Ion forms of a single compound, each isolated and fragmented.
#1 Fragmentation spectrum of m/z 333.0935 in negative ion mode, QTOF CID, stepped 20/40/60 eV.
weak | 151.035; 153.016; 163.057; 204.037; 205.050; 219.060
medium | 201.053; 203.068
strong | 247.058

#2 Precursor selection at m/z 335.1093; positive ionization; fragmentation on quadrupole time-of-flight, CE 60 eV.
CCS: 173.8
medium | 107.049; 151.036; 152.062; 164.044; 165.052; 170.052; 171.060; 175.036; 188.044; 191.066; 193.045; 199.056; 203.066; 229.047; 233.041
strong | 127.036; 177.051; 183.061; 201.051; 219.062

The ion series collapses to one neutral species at 334.1008 from 333.0935 as [M-H]-, 334.1020 from 335.1093 as [M+H]+.
- Identify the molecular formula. C18H16F2O4
- Write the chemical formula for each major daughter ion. from the [M+H]+ precursor, 219.062 C13H9F2O+, 201.051 C13H7F2+, 188.044 C12H6F2+, 183.061 C13H8F+, 177.051 C11H7F2+
- Resolved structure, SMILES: CC(C)(Oc1cc2c(cc1-c1ccc(F)c(F)c1)CCO2)C(=O)O
